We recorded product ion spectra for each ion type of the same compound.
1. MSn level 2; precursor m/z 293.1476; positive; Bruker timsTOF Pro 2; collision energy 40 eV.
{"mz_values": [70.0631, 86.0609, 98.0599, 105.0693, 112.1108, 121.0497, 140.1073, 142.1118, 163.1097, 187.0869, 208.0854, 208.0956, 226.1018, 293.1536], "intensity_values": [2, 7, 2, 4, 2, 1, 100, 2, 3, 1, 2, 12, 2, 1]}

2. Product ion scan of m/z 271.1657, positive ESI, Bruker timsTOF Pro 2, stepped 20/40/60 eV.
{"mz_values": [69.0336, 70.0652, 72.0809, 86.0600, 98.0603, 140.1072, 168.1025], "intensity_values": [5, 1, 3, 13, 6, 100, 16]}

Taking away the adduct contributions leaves 270.1584 from 293.1476 as [M+Na]+, 270.1584 from 271.1657 as [M+H]+.
Proposed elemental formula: C13H22N2O4. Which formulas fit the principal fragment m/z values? from the [M+H]+ precursor, 168.1025 C9H14NO2+, 140.1072 C8H14NO+, 98.0603 C5H8NO+, 86.0600 C4H8NO+, 69.0336 C4H5O+. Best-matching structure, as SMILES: CC(C)C(C(=O)N(C)CCC(=O)O)N1CCCC1=O.
